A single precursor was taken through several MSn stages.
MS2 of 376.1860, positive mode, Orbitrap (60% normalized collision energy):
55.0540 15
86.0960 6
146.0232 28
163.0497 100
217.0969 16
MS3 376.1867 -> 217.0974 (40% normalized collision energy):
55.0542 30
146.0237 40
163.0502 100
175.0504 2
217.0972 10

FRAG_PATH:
C19H26N3O5+ -(C7H13NO3)-> C12H13N2O2+
Which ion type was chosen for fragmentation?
[M+H]+
Proposed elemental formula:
C19H25N3O5
Class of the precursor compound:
Organic acids and derivatives / Carboxylic acids and derivatives
What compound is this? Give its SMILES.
CC(C)CC(NC(=O)C(C(C)C)n1c(=O)[nH]c2ccccc2c1=O)C(=O)O
Molecule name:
EiM07-17670
